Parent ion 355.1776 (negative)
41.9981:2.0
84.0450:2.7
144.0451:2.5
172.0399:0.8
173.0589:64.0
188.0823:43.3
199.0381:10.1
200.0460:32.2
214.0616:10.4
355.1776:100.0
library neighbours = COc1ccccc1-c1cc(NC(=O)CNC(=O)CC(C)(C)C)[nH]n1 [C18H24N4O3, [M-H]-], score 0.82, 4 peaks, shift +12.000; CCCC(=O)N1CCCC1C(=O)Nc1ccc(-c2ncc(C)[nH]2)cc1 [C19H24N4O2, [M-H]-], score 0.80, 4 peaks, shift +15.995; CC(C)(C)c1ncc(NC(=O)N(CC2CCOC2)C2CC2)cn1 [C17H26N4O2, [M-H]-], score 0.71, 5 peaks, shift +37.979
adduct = [M-H]-
candidate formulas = C19H24N4O3 (+0.1 ppm), C16H33FO3S2 (-1.8 ppm), C12H21FN10O2 (+4.4 ppm); 25 CHNOPSFCl formulas within 5 ppm
formula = C19H24N4O3
smiles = COc1ccccc1-c1cc(NC(=O)C(C(C)C)N2CCCC2=O)n[nH]1
name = N-[3-(2-methoxyphenyl)-1H-pyrazol-5-yl]-3-methyl-2-(2-oxopyrrolidin-1-yl)butanamide
instrument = Orbitrap ID-X
collision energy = stepped or merged NCE 20/45/60
